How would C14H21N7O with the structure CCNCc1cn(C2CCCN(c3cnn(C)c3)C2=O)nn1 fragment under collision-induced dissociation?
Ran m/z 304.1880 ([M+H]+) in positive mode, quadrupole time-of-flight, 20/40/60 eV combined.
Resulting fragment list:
mz,intensity,formula
70.0653,2,C4H8N+
79.0547,3,
82.0658,2,C5H8N+
95.0614,3,C5H7N2+
106.0662,3,
108.0566,16,C5H6N3+
108.0815,16,
110.0718,9,C5H8N3+
148.0881,4,C8H10N3+
150.1036,100,C8H12N3+
151.1245,3,
178.0982,7,C9H12N3O+
231.1246,7,
304.1874,4,
CCS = 182.9
